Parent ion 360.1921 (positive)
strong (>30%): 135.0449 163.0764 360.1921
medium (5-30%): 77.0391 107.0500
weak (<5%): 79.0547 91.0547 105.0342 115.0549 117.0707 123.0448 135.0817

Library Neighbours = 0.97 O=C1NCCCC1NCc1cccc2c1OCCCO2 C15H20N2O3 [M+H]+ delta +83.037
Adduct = [M+H]+
Neutral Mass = 359.1845
Candidate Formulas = C19H25N3O4 (+0.9 ppm), C20H26FN3S (+4.7 ppm), C14H23F2N7O2 (-9.2 ppm); 49 CHNOPSFCl formulas within 10 ppm
Formula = C19H25N3O4
Diagnostic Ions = 91.0547 = benzyl/tropylium; 77.0391 = phenyl
Groups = alcohol, tertiary amine, benzene ring, piperidine
Smiles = Cc1noc(CC2(O)CCCN(Cc3cccc4c3OCCCO4)C2)n1
Instrument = Bruker timsTOF Pro 2
Collision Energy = stepped 20/40/60 eV
Ccs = 180.8
